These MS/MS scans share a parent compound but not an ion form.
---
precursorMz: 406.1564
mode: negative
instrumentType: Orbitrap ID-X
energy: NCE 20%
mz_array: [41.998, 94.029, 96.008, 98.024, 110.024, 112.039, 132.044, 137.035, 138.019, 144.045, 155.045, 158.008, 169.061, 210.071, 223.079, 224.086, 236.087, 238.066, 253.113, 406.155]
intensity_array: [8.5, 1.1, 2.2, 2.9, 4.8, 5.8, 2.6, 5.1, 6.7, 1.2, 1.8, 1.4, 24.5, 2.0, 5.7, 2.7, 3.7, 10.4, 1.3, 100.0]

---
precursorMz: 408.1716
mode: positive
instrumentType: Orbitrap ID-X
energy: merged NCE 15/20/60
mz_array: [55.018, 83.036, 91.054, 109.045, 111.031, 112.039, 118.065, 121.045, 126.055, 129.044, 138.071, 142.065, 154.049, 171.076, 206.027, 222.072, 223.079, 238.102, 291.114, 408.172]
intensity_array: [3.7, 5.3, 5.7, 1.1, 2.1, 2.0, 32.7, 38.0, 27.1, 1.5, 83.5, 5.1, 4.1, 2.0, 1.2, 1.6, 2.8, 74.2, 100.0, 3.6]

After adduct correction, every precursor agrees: 407.1637 from 406.1564 as [M-H]-, 407.1643 from 408.1716 as [M+H]+.
formula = C23H22FN3O3
fragments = from the [M+H]+ precursor, 291.114 C15H16FN2O3+, 238.102 C16H13FN+, 138.071 C8H9FN+, 121.045 C8H6F+, 118.065 C8H8N+
smiles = C(CNC(=O)CCc1cc(OC)no1)(c1ccc(F)cc1)c1c[nH]c2ccccc12
name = N-[2-(4-fluorophenyl)-2-(1H-indol-3-yl)ethyl]-3-(3-methoxy-1,2-oxazol-5-yl)propanamide
